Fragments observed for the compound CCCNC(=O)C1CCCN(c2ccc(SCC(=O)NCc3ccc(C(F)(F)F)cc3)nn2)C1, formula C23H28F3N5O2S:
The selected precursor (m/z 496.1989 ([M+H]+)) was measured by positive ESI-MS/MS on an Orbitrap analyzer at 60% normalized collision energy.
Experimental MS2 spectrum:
234.070 : 100
262.064 : 85
293.143 : 62
321.138 : 47
261.080 : 40
265.137 : 36
153.012 : 25
251.121 : 23
84.081 : 23
72.081 : 22
94.065 : 20
82.065 : 20
